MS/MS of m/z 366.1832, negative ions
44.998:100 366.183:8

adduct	[M+HCOO]-
neutral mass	321.1853
formula	C17H24FN3O2
smiles	O=C(NCc1ccc(F)cc1)NCC1(N2CCOCC2)CCC1
instrument	Orbitrap ID-X
collision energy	NCE 15
